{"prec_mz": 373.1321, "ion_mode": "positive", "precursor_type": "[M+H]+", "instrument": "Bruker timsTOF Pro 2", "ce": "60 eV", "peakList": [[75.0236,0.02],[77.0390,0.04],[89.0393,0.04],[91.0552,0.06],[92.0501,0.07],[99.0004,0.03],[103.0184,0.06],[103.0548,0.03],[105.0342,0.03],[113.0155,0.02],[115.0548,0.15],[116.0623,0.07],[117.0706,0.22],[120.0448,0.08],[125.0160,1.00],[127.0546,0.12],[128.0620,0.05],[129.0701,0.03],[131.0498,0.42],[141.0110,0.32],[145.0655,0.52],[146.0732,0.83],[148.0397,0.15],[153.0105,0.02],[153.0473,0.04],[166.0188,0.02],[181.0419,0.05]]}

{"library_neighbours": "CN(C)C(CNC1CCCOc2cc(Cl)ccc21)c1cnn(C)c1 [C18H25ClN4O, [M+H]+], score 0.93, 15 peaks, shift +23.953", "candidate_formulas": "C20H21ClN2O3 (+2.0 ppm), C17H22ClF5O (-8.4 ppm), C9H16F4N10S (+8.6 ppm); 112 CHNOPSFCl formulas within 10 ppm", "formula": "C20H21ClN2O3", "precursor_ion": "C20H22ClN2O3+", "diagnostic_ions": "125.0160 = chlorobenzyl, 91.0552 = benzyl/tropylium", "smiles": "CN(C)C(=O)c1cccc(C(=O)NC2CCCOc3cc(Cl)ccc32)c1", "name": "N3-(8-chloro-2,3,4,5-tetrahydro-1-benzoxepin-5-yl)-N1,N1-dimethylbenzene-1,3-dicarboxamide"}
